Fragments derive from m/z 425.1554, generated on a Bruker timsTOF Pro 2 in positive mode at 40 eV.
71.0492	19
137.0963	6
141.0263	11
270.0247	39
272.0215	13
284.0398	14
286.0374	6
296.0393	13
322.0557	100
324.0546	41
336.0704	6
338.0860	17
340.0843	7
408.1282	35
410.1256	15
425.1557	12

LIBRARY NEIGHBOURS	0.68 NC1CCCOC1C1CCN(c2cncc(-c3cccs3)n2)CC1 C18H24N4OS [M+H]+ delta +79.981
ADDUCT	[M+H]+
NEUTRAL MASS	424.1478
FORMULA	C20H23ClF2N4O2
FRAGMENTS	408.1282 C20H21ClF2N3O2+; 322.0557 C15H11ClF2N3O+; 284.0398 C12H9ClF2N3O+; 270.0247 C11H7ClF2N3O+; 71.0492 C4H7O+
NEUTRAL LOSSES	H3N (ammonia) to 408.1282
GROUPS	primary amine; benzene ring; piperidine; aryl fluoride; aryl chloride
SMILES	NC1CCCOC1C1CCN(c2cnn(-c3ccc(F)cc3F)c(=O)c2Cl)CC1
